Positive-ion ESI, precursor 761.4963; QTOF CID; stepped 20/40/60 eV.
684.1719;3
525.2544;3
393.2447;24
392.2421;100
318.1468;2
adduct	[2M+Na]+
formula	C21H31N5O
fragments	392.2421 C21H31N5NaO+
